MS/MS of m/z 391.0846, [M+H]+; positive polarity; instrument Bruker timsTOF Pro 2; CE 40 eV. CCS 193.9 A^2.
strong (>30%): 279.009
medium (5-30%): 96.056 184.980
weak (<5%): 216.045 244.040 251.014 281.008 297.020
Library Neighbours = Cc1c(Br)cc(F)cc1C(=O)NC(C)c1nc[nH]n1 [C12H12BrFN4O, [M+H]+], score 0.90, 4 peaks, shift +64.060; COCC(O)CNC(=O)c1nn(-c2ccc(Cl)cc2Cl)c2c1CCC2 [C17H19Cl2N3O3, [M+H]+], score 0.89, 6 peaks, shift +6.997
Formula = C17H16Cl2N6O
Smiles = Cn1ncc(CNC(=O)c2nn(-c3ccc(Cl)cc3Cl)c3c2CCC3)n1
